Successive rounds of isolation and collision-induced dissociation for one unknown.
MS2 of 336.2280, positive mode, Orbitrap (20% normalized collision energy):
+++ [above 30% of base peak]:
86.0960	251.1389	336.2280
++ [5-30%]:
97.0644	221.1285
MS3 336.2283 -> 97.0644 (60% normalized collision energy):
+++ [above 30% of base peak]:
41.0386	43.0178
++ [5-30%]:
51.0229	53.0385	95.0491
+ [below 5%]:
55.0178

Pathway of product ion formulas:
C18H30N3O3+ -(C12H21N3O2)-> C6H9O+
1. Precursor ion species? [M+H]+
2. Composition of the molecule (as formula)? C18H29N3O3
3. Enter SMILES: CC(C)c1cc(C(=O)NCC2(N3CCCCC3)CCOCC2)no1
